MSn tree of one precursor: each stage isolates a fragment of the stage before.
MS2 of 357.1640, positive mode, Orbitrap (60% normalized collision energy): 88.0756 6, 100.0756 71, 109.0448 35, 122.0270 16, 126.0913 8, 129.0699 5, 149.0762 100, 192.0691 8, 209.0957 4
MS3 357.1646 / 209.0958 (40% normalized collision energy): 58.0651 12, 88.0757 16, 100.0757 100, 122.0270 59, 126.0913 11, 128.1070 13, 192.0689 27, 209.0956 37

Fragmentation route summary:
C17H26FN2O3S+, minus C10H9F gives C7H17N2O3S+
Adduct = [M+H]+
Formula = C17H25FN2O3S
Smiles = O=S(=O)(CCCN1CCOCC1)NC1CCCc2ccc(F)cc21
